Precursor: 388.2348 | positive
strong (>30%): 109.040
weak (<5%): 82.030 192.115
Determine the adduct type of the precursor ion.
[M+H]+
Mass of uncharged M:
387.2270
What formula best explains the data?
C20H29N5O3
Product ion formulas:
109.040 C5H5N2O+
Which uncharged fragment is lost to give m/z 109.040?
C15H25N3O2
Enter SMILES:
COC1(c2nc(C3CC3)no2)CCN(C(=O)c2cn(C(C)(C)C)nc2C)CC1
Instrument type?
Bruker timsTOF Pro 2
Energy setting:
60 eV
Collision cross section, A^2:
205.8
